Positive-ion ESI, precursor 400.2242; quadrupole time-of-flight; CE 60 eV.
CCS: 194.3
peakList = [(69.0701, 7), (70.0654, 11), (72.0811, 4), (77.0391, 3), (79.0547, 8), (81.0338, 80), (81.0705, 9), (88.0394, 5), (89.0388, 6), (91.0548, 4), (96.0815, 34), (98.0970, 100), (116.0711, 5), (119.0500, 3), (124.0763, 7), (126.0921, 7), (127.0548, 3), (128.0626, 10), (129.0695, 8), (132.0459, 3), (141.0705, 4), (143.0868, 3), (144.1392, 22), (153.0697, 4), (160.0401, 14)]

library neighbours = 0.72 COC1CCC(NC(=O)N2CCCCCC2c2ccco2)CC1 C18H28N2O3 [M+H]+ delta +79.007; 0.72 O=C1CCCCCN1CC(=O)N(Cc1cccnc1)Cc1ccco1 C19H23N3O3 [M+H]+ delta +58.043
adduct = [M+H]+
formula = C22H29N3O4
fragments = 160.0401 C9H6NO2+, 144.1392 C8H18NO+, 98.0970 C6H12N+, 96.0815 C6H10N+, 81.0705 C6H9+, 81.0338 C5H5O+, 79.0547 C6H7+, 70.0654 C4H8N+
smiles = CCOCC1CCCN(C(=O)NCc2cccc(C(=O)NCc3ccco3)c2)C1
